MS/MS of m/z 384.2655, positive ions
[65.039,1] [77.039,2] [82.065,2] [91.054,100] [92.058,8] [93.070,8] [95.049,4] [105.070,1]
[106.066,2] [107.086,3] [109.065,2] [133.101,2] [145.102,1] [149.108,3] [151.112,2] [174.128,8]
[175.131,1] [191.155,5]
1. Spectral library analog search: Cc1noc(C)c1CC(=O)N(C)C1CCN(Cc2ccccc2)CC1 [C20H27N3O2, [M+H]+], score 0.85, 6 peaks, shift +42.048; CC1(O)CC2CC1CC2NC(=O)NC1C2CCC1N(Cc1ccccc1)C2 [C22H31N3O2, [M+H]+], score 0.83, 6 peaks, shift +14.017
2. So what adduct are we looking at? [M+H]+
3. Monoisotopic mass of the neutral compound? 383.2573
4. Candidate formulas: C20H34FN3O3 (-0.5 ppm), C23H33N3O2 (+2.5 ppm), C16H38FN5S2 (+7.7 ppm), C28H33N (-8.0 ppm); 34 CHNOPSFCl formulas within 10 ppm
5. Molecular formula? C23H33N3O2
6. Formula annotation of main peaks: 191.155 C12H19N2+, 174.128 C12H16N+, 107.086 C8H11+, 95.049 C6H7O+, 93.070 C7H9+, 91.054 C7H7+
7. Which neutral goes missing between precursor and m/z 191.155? C11H15NO2
8. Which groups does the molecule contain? alcohol, tertiary amine, urea, benzene ring, pyrrolidine
9. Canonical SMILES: CC1CC(NC(=O)NC23CC4CC(CC(O)(C4)C2)C3)CN1Cc1ccccc1
10. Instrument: Bruker timsTOF Pro 2
11. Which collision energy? 60 eV
12. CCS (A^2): 195.7
